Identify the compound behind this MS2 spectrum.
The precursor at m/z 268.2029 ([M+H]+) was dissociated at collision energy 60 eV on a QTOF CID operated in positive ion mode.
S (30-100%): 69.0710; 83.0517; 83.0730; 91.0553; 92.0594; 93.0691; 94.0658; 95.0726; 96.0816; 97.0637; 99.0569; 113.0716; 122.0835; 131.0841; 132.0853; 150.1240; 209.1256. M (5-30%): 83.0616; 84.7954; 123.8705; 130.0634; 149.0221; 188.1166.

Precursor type [M+H]+; M(neutral) = 268.2029 - 1.0073 = 267.1956 Da.
Entry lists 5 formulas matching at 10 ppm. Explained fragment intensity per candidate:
C11H26FN3O3 -0.7 ppm, 21%
C7H25N9S +1.0 ppm, 15%
C14H25N3O2 +3.5 ppm, 74%
C9H26ClN7 +6.7 ppm, 3%
C7H22FN9O +9.3 ppm, 50%
Result: C14H25N3O2 explains the most MS/MS signal at +3.5 ppm, RDBE 4.
With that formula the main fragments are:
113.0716 C5H9N2O+, loss of C9H17NO
99.0569 C4H7N2O+, loss of C10H19NO
95.0726 C6H9N+, loss of C8H17N2O2
94.0658 C6H8N+, loss of C8H18N2O2
93.0691 C7H9+, loss of C7H17N3O2
Conclusion: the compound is CNC(=O)NC1CN(C(=O)C2(CC(C)C)CCC2)C1, formula C14H25N3O2.
